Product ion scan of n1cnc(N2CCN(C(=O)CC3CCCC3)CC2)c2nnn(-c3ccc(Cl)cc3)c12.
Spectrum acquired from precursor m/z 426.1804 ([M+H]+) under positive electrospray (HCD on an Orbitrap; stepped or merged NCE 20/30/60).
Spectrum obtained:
44.0492:6 <C2H6N+>, 55.0539:43 <C4H7+>, 70.0647:9 <C4H8N+>, 83.0850:41 <C6H11+>, 111.0799:8 <C7H11O+>, 209.0819:6, 218.0478:6, 245.0587:35, 273.0649:9 <C12H10ClN6+>, 288.1011:33, 316.1072:100 <C14H15ClN7+>, 426.1804:39 <C21H25ClN7O+>
